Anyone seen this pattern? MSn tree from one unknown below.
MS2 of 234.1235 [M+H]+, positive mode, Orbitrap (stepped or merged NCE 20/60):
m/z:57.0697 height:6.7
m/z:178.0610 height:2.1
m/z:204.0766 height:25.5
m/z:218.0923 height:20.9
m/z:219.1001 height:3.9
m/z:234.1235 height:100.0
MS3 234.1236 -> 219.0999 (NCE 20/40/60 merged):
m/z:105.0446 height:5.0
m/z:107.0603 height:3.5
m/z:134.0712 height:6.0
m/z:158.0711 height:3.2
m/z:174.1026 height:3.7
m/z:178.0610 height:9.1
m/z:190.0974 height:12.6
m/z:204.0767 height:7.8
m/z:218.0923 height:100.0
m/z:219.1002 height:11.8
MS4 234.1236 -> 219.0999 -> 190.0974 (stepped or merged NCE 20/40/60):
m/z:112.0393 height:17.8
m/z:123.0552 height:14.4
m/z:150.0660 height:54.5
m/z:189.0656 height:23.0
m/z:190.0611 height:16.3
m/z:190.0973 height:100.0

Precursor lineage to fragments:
C12H16N3O2+ -(CH3)-> C11H13N3O2+ -(CHO)-> C10H12N3O+
What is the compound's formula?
C12H15N3O2
Give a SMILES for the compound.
Cn1nc(C(C)(C)C)c2cc(C(=O)O)cnc21
Which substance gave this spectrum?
3-tert-butyl-1-methyl-1H-pyrazolo[3,4-b]pyridine-5-carboxylic acid
